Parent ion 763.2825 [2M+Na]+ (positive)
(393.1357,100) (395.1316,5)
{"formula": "C19H22N4O2S", "precursor_ion": "C38H44N8NaO4S2+", "fragments": "393.1357 C19H22N4NaO2S+", "instrument": "Bruker timsTOF Pro 2", "collision_energy": "20 eV", "ccs": "282.5"}
